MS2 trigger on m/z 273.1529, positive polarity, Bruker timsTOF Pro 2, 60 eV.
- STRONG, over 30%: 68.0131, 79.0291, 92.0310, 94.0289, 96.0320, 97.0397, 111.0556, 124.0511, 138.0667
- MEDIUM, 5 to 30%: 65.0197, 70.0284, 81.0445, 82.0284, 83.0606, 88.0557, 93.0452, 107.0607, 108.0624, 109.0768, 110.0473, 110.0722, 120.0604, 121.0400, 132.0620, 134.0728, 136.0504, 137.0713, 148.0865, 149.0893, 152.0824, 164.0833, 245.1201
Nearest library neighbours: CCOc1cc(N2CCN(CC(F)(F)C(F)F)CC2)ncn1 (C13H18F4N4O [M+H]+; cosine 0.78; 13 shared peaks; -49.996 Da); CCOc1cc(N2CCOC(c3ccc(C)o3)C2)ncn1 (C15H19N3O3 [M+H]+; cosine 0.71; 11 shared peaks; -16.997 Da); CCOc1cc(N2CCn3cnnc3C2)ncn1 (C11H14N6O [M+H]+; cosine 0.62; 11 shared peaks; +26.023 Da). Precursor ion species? [M+H]+. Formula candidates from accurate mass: C14H22ClFN2 (+0.3 ppm), C12H18F2N4O (+2.8 ppm), C14H24O3S (+3.7 ppm), C11H23ClF2N2O (-3.9 ppm), C9H22F2N4OS (-9.6 ppm); 11 CHNOPSFCl formulas within 10 ppm. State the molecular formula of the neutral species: C12H18F2N4O. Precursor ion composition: C12H19F2N4O+. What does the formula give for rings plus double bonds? 5. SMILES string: CCOc1cc(N2CCN(CC(F)F)CC2)ncn1. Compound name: 4-[4-(2,2-difluoroethyl)piperazin-1-yl]-6-ethoxypyrimidine.
